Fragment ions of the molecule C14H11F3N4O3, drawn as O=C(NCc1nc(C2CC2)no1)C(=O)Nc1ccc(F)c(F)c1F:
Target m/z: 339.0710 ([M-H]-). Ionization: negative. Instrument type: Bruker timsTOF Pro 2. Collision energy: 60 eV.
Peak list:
m/z	intensidad
181.023	4
154.011	14
153.028	8
146.023	100
134.005	3
126.016	21
106.010	84
97.004	2
86.004	58
CCS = 179.5
